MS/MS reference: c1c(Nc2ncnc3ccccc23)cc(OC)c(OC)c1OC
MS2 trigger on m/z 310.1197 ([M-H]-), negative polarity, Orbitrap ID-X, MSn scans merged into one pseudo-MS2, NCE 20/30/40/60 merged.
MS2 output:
major, 30-100%: 280.0726. moderate, 5-30%: 310.1198, 295.0962, 208.0516. minor, 0-5%: 252.0778, 250.0622, 249.0543, 237.0543, 220.0516, 192.0567.
